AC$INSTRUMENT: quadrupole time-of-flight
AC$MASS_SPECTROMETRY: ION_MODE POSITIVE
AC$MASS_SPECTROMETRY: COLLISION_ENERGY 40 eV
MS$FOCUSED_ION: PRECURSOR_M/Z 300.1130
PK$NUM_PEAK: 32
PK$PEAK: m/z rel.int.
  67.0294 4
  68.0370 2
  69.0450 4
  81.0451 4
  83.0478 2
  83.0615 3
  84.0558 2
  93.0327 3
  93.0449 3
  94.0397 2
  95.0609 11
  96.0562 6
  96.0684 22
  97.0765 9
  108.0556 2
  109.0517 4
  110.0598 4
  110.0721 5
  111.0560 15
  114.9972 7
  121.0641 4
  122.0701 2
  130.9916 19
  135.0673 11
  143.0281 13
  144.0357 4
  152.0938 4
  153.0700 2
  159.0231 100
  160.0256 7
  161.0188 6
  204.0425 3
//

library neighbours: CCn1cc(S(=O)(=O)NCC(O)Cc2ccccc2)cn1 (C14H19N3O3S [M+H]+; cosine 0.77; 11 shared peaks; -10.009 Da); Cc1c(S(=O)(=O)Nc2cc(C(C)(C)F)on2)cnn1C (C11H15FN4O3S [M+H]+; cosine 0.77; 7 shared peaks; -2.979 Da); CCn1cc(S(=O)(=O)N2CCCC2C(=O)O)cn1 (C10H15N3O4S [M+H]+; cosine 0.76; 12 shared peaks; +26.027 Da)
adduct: [M+H]+
neutral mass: 299.1052
formula: C11H17N5O3S
smiles: CCn1cc(S(=O)(=O)Nc2noc(C(C)(C)C)n2)cn1
